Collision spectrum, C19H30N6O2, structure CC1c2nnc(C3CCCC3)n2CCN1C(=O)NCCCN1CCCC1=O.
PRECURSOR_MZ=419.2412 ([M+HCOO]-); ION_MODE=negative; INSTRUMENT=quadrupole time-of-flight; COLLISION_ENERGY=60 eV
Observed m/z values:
• 205.146 : 533
• 203.128 : 25
• 164.119 : 109
• 162.103 : 999
• 136.088 : 41
